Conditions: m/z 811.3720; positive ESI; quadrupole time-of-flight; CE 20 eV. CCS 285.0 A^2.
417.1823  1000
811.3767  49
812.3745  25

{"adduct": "[2M+Na]+", "formula": "C21H23FN6O"}
